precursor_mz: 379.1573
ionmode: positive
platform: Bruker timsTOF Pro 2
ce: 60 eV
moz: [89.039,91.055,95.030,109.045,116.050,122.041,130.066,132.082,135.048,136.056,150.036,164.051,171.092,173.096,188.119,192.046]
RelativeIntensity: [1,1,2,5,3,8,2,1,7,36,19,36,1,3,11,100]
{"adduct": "[M+H]+", "formula": "C21H19FN4O2", "diagnostic_ions": "109.045 = fluorobenzyl", "groups": "amide; lactam; benzene ring; pyrazole; aryl fluoride", "name": "7-fluoro-N-[1-methyl-3-(2-methylphenyl)-1H-pyrazol-5-yl]-2-oxo-1,2,3,4-tetrahydroquinoline-6-carboxamide", "smiles": "c12cc(F)c(C(=O)Nc3cc(-c4ccccc4C)nn3C)cc1CCC(=O)N2"}
